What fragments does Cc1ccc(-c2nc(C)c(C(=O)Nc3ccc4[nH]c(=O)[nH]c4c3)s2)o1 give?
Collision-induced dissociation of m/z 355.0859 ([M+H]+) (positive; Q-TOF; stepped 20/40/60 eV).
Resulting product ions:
MAJOR [> 30 %] at m/z 355.086 [C17H15N4O3S+].
MODERATE [5–30 %] at m/z 180.048 [C9H10NOS+],164.017 [C8H6NOS+],152.054 [C8H10NS+],138.038 [C7H8NS+],137.030 [C7H7NS+],125.006.
MINOR [≤ 5 %] at m/z 206.028 [C10H8NO2S+],178.032 [C9H8NOS+],136.022 [C7H6NS+],123.014,108.045.
Collision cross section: 187.3
